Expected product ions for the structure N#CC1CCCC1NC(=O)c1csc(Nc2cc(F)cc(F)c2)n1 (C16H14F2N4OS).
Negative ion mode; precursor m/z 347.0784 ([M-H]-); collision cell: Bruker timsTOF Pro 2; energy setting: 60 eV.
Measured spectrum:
- + (0-5%): 81.976 88.019 157.021
- ++ (5-30%): 113.014 128.032 129.976 137.015 149.982 169.988 177.027
- +++ (30-100%): 153.027
